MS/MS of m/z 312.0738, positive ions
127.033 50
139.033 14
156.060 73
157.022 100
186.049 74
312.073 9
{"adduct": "[M+H]+", "formula": "C14H15ClFN3S", "precursor_ion": "C14H16ClFN3S+", "fragments": "186.049 C9H10ClFN+, 157.022 C8H7ClF+, 156.060 C6H10N3S+, 139.033 C6H7N2S+, 127.033 C5H7N2S+", "groups": "secondary amine; benzene ring; aryl fluoride; aryl chloride", "smiles": "CC(NCc1nnc(C2CC2)s1)c1c(F)cccc1Cl", "instrument": "Bruker timsTOF Pro 2", "collision_energy": "20 eV", "ccs": "170.4"}
